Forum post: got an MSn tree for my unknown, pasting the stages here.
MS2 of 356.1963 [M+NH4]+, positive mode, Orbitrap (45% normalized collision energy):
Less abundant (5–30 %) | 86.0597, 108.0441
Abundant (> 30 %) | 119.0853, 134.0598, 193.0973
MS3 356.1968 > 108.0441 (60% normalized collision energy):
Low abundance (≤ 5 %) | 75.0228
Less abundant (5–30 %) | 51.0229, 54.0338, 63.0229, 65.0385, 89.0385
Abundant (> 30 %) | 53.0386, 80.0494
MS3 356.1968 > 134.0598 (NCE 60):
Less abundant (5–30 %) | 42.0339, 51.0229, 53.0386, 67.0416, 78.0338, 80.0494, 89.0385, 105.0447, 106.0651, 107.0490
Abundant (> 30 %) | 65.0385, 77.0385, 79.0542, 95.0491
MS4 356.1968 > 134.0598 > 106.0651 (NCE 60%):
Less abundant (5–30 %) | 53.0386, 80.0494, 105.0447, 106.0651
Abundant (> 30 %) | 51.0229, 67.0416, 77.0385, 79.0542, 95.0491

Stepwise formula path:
C20H26N3O3+ -(C14H20N2O2)-> C6H6NO+
C20H26N3O3+ -(C12H18N2O2)-> C8H8NO+ -(CO)-> C7H8N+
Deduce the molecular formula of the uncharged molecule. C20H22N2O3
Candidate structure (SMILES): c1(C)ccc(C)c(CC(=O)N2CC(C(=O)NC)Oc3ccccc32)c1
